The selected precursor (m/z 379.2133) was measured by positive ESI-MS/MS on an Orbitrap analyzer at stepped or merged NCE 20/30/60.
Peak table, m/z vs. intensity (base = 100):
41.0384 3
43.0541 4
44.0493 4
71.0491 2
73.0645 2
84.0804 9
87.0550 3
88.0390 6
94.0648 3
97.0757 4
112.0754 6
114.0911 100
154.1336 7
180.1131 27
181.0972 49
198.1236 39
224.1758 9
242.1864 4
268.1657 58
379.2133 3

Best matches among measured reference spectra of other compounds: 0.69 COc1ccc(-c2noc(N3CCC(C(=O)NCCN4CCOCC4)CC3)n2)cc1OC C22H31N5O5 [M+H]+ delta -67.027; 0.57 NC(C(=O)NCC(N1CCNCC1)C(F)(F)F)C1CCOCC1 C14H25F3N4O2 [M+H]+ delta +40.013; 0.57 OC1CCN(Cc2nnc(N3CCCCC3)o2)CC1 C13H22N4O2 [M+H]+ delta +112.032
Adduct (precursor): [M+H]+
Q: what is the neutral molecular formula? C19H27FN4O3
What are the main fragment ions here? 268.1657 C13H22N3O3+; 198.1236 C9H16N3O2+; 181.0972 C9H13N2O2+; 180.1131 C9H14N3O+; 114.0911 C6H12NO+
Structure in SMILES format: CC(C)C(=O)NCCNC(=O)C1CCCN(C(=O)Nc2ccccc2F)C1
